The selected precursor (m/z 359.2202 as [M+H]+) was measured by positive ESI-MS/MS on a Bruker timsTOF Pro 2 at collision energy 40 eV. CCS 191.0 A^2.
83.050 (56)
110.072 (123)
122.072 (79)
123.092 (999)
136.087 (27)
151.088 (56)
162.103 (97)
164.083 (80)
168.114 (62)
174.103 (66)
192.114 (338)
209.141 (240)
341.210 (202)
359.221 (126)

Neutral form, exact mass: 358.2117. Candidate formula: C18H26N6O2. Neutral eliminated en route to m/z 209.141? C8H10N2O. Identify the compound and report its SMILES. C1COCC(Nc2ccnc(C)n2)C1NC(=O)Cc1c(C)nn(C)c1C.
